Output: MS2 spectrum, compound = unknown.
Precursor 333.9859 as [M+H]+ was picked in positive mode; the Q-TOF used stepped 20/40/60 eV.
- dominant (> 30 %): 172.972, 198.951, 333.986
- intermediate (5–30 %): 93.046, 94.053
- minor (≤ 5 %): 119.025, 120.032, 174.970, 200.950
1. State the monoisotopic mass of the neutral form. 332.9783
2. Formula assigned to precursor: C10H13BrN3O3S+
3. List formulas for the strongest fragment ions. 198.951 C6H4BrN2O+; 172.972 C5H6BrN2+; 94.053 C5H6N2+; 93.046 C5H5N2+
4. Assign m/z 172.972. C5H6BrN2+
5. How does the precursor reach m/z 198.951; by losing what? C4H9NO2S
6. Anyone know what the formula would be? C10H12BrN3O3S
7. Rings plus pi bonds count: 6
8. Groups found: urea, pyridine, aryl bromide
9. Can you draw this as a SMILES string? S1(=O)(=O)CCC(NC(=O)Nc2ccncc2Br)C1
